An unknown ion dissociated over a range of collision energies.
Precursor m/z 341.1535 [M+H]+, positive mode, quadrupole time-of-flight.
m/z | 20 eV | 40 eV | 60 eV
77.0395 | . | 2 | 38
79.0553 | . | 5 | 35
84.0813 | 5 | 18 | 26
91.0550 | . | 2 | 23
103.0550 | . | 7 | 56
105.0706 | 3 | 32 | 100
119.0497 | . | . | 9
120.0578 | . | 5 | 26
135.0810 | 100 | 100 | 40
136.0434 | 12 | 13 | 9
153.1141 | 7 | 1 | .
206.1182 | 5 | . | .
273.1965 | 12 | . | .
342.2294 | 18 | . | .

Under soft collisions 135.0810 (C9H11O+) leads; under hard collisions 105.0706 (C8H9+) leads.
FORMULA: C16H24N2O4S
SMILES: CCN(C(=O)N1CCS(=O)(=O)CC1)C(C)c1cccc(OC)c1
